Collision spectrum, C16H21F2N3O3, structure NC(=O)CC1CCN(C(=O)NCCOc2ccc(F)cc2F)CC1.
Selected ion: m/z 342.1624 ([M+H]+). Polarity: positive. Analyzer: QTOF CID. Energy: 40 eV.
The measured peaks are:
M/Z, Height, ion
81.070, 0.22, C6H9+
82.065, 0.85, C5H8N+
83.049, 0.11, C5H7O+
83.085, 0.11, C6H11+
84.080, 0.22, C5H10N+
109.065, 0.27, C7H9O+
124.076, 0.17, C7H10NO+
126.092, 1.00, C7H12NO+
136.087, 0.46, C7H10N3+
143.118, 0.08, C7H15N2O+
152.071, 0.38, C8H10NO2+
164.026, 0.11, 
169.097, 0.17, C8H13N2O2+
192.021, 0.26, 
